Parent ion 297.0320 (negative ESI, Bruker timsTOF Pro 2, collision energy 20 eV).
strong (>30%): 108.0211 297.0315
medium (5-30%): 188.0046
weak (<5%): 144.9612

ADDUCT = [M-H]-
CANDIDATE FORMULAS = C12H12Cl2N4O (+1.5 ppm), C12H14ClF3OS (-4.4 ppm), C6H14Cl2F2N4O3 (-6.1 ppm), C15H10N2O3S (-6.5 ppm), C7H14ClF3N2O3S (+9.1 ppm); 71 CHNOPSFCl formulas within 10 ppm
FORMULA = C12H12Cl2N4O
SMILES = CN(Cc1ccc(Cl)c(Cl)c1)C(=O)Nc1cn[nH]c1
